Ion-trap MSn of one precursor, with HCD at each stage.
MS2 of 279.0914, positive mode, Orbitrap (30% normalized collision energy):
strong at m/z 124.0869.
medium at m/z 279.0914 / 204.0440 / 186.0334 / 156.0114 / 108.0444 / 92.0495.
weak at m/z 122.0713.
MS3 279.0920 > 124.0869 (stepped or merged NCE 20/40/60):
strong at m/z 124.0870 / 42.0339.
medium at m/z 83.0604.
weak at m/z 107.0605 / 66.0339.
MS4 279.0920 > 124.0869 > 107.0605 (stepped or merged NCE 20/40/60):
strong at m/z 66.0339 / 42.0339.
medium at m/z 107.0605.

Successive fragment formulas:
C12H15N4O2S+ -(C6H5NO2S)-> C6H10N3+ -(H3N)-> C6H7N2+
Adduct: [M+H]+
Formula: C12H14N4O2S
Class: Benzenesulfonamides
Smiles: Cc1cc(NS(=O)(=O)c2ccc(N)cc2)nc(C)n1
Name: Sulfisomidine
